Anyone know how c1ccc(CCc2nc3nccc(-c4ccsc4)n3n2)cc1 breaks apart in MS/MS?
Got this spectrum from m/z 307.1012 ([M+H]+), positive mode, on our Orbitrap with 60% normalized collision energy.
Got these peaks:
mz=307.102, i=0.08, ann=C17H15N4S+;
mz=216.047, i=1.00, ann=C10H8N4S+;
mz=188.028, i=0.07;
mz=175.033, i=0.11;
mz=162.025, i=0.16;
mz=161.017, i=0.09;
mz=130.065, i=0.08;
mz=105.070, i=0.09, ann=C8H9+
